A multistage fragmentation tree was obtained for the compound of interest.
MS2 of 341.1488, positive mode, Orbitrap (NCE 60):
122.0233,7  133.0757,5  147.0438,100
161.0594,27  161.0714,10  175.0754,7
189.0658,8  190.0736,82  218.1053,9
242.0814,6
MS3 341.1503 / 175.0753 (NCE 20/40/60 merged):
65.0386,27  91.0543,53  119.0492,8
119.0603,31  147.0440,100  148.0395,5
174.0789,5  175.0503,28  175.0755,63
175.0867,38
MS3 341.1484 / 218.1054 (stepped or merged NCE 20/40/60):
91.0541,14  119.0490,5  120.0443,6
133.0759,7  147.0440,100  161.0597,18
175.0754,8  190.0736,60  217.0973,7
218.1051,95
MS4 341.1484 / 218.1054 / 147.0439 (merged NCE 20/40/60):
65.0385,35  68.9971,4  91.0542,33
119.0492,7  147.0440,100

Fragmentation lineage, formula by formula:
C19H21N2O4+, minus C7H7O2 gives C12H14N2O2+
Question: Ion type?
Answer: [M+H]+
Question: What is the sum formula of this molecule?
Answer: C19H20N2O4
Question: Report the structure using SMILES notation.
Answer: c1(OC)cccc(Oc2c(-c3ccc(OCC)cc3O)n[nH]c2C)c1
